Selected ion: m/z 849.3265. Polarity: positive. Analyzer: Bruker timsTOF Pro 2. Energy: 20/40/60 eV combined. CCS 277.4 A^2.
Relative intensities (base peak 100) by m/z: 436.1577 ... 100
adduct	[2M+Na]+
neutral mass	413.1675
formula	C18H22F3N5O3
precursor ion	C36H44F6N10NaO6+
